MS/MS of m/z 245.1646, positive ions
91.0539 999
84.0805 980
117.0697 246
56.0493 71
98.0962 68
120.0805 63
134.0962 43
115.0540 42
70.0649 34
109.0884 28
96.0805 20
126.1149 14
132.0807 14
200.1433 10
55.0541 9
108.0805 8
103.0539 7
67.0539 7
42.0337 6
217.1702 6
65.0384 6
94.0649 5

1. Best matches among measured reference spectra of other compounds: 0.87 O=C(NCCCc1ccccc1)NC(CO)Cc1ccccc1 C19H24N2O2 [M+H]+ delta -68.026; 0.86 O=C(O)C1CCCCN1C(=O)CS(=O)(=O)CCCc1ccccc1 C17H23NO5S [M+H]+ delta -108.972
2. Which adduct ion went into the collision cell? [M+H]+
3. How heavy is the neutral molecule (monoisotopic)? 244.1576
4. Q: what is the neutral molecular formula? C15H20N2O
5. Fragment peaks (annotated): 117.0697 C9H9+; 98.0962 C6H12N+; 91.0539 C7H7+; 84.0805 C5H10N+; 56.0493 C3H6N+
6. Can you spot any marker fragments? 91.0539 = benzyl/tropylium; 84.0805 = tetrahydropyridinium (piperidine type)
7. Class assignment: Carboxylic acids and derivatives / Amino acids, peptides, and analogues
8. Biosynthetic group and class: Alkaloids; Lysine alkaloids
9. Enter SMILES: O=C1NC(Cc2ccccc2)CN2CCCCC12
10. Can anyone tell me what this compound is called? Verruculotoxin
11. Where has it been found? Talaromyces verruculosus
12. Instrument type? Orbitrap ID-X
13. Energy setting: NCE 60
